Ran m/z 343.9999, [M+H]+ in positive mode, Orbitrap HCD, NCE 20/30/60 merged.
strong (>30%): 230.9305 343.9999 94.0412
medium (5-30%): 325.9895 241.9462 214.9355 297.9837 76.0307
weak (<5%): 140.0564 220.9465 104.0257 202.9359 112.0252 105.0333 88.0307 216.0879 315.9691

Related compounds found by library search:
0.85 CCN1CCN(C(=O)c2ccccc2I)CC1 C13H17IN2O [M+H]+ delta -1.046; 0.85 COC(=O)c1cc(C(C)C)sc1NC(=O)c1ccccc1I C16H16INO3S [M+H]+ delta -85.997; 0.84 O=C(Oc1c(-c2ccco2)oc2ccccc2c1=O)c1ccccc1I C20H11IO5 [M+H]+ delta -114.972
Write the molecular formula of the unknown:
C10H10IN5O
Which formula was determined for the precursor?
C10H11IN5O+
RDBE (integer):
8
Predicted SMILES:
c1cccc(I)c1C(=O)Nc1nnn(CC)n1
